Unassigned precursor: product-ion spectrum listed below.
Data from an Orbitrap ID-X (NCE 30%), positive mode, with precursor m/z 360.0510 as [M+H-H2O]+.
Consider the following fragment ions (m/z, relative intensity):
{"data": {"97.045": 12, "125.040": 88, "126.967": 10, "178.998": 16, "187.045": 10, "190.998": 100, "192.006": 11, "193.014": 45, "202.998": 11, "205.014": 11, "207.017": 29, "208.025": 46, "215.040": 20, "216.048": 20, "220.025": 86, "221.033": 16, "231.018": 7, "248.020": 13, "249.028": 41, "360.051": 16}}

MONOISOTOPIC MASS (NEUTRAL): 377.0556
Elemental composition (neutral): C18H16FNO3S2
Which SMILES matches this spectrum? O=C(COc1ccccc1F)NCC(O)c1ccc(-c2cccs2)s1
